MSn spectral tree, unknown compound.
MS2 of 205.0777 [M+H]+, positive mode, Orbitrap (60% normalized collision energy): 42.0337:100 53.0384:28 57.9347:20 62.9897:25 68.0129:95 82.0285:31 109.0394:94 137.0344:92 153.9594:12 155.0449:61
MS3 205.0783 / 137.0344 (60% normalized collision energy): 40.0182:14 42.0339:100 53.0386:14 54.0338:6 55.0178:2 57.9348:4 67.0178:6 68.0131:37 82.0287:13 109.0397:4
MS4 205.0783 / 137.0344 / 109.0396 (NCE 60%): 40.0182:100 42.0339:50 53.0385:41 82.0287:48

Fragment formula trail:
C8H11F2N2O2+, minus C2H6F2 gives C6H5N2O2+, minus CO gives C5H5N2O+
Formula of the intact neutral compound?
C8H10F2N2O2
What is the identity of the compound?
5-(difluoromethyl)-1-ethyl-3-methyl-1H-pyrazole-4-carboxylic acid
Output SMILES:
CCn1nc(C)c(C(=O)O)c1C(F)F
